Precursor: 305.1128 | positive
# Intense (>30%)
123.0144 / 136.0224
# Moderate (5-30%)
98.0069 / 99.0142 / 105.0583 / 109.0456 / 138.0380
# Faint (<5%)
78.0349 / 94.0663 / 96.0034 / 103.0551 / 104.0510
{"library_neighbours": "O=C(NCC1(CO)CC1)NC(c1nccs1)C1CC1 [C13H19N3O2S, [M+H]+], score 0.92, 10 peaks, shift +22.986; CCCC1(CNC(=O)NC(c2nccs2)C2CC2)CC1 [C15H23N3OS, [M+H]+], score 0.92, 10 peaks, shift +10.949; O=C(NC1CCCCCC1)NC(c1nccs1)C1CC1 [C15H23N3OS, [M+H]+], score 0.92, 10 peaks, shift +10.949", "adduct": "[M+H]+", "neutral_mass": "304.1046", "candidate_formulas": "C14H22FO2PS (-2.3 ppm), C16H17FN2OS (+3.2 ppm), C8H21N2O8P (+6.5 ppm), C13H21O6P (-6.7 ppm); 48 CHNOPSFCl formulas within 10 ppm", "formula": "C16H17FN2OS", "fragments": "109.0456 C7H6F+; 99.0142 C4H5NS+", "groups": "amide, benzene ring, thiazole, aryl fluoride", "smiles": "O=C(CCc1ccc(F)cc1)NC(c1nccs1)C1CC1", "instrument": "Bruker timsTOF Pro 2", "collision_energy": "60 eV", "ccs": "164.3"}
